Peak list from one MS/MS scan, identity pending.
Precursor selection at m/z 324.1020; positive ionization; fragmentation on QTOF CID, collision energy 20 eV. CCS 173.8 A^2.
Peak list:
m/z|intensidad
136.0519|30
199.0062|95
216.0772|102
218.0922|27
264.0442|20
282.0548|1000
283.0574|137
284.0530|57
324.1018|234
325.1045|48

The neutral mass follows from [M+H]+ as 324.1020 - 1.0073 = 323.0947 Da.
Of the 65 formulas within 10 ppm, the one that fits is C14H17N3O4S (+2.3 ppm, RDBE 8).
Fragment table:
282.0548 C11H12N3O4S+, loss of propene (C3H6)
199.0062 C8H7O4S+, loss of C6H11N3
Formula C14H17N3O4S - structure CC(C)n1nccc1NS(=O)(=O)c1ccc2c(c1)OCCO2.
